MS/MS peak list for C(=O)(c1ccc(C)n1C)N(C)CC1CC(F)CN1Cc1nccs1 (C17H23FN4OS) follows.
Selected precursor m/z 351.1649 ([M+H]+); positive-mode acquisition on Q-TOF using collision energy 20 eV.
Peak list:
strong (>30%): 122.061 199.071 351.166
medium (5-30%): 98.007 256.092
weak (<5%): 108.081 157.078
CCS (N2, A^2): 179.3
